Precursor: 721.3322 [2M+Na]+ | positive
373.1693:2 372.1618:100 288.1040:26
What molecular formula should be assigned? C19H27NO3S
Anyone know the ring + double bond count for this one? 7
Structural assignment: CC(NC(=O)CS(=O)C1CCOCC1)c1ccc2c(c1)CCCC2
Compound: 2-(oxane-4-sulfinyl)-N-[1-(5,6,7,8-tetrahydronaphthalen-2-yl)ethyl]acetamide
MS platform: Bruker timsTOF Pro 2
Collision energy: 40 eV
Collision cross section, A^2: 267.6
